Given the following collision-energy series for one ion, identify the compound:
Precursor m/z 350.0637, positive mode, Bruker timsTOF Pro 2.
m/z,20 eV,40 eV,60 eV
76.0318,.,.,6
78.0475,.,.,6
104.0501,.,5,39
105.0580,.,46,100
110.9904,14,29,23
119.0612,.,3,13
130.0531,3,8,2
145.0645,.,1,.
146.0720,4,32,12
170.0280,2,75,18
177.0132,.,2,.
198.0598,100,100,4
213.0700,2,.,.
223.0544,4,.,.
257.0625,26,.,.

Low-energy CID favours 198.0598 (C9H12NO2S+), whereas high-energy CID favours 105.0580 (C7H7N+).
adduct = [M+H]+
fragments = 198.0598 C9H12NO2S+, 170.0280 C7H8NO2S+, 146.0720 C8H8N3+, 110.9904 C5H3OS+, 105.0580 C7H7N+, 104.0501 C7H6N+
formula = C15H15N3O3S2
name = 3-(ethanesulfonyl)-N-{[5-(thiophen-2-yl)-1,2,4-oxadiazol-3-yl]methyl}aniline
smiles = CCS(=O)(=O)c1cccc(NCc2noc(-c3cccs3)n2)c1
